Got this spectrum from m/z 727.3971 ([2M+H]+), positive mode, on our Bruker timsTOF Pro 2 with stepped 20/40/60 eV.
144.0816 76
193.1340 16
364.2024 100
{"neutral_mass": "363.1947", "formula": "C22H25N3O2", "fragments": "364.2024 C22H26N3O2+; 193.1340 C11H17N2O+; 144.0816 C10H10N+", "smiles": "CC(C)CC(=O)Nc1ccc(NC(=O)Cc2cn(C)c3ccccc23)cc1"}
